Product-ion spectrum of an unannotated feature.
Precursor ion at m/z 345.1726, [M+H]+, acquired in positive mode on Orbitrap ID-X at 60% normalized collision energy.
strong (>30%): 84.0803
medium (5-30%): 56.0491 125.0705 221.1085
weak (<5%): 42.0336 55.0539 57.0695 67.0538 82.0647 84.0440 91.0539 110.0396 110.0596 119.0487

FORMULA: C18H21FN4O2
SMILES: O=C(Nc1ccc(F)cc1)N1CCCC(Oc2cc(C)nc(C)n2)C1
